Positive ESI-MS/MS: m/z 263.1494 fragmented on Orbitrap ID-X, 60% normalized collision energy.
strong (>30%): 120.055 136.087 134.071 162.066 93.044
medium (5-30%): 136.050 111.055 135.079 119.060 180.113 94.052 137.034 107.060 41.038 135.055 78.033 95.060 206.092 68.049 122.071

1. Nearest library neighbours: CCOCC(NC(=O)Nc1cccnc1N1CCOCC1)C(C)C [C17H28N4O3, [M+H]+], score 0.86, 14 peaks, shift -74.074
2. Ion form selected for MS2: [M+H]+
3. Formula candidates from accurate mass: C8H19ClN8 (0.0 ppm), C13H26OS2 (-1.5 ppm), C8H18F4N4O (+1.7 ppm), C13H18N4O2 (-3.3 ppm); 5 CHNOPSFCl formulas within 5 ppm
4. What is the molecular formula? C13H18N4O2
5. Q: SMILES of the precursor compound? O=C(Nc1cccnc1N1CCOCC1)NC1CC1
6. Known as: 3-cyclopropyl-1-[2-(morpholin-4-yl)pyridin-3-yl]urea
